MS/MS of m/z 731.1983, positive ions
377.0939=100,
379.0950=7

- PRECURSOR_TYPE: [2M+Na]+
- Formula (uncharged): C19H18N2O3S
- Instrument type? Bruker timsTOF Pro 2
- Collision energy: 40 eV
- Collision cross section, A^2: 280.7
